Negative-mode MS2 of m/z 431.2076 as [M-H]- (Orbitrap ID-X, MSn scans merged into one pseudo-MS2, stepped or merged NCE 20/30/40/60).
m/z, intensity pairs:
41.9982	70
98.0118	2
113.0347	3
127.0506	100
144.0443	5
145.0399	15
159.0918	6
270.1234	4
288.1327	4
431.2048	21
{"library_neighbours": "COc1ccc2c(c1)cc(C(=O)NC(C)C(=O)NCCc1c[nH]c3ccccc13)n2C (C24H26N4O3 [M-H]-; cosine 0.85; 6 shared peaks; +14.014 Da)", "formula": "C25H28N4O3", "groups": "amide, methoxy, benzene ring, indole", "smiles": "CCC(NC(=O)c1cc2cc(OC)ccc2n1C)C(=O)NCCc1c[nH]c2ccccc12"}
